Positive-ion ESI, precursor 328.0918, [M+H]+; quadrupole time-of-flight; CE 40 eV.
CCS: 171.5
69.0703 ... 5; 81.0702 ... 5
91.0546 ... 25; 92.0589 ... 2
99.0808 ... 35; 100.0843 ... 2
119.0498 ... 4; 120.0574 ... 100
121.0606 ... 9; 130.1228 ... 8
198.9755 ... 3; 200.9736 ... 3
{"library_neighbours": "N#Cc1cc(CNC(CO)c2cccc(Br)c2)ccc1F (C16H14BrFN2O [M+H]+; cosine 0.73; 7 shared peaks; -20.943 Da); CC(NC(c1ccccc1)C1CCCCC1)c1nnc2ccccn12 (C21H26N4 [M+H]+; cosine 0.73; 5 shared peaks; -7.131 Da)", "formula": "C15H22BrNO2", "fragments": "130.1228 C7H16NO+; 120.0574 C8H8O+; 99.0808 C6H11O+; 91.0546 C7H7+; 81.0702 C6H9+", "diagnostic_ions": "91.0546 = benzyl/tropylium", "groups": "alcohol, tertiary amine, benzene ring, aryl bromide", "smiles": "CN(CC1CCOCC1)C(CO)c1cccc(Br)c1", "name": "2-(3-bromophenyl)-2-{methyl[(oxan-4-yl)methyl]amino}ethan-1-ol"}
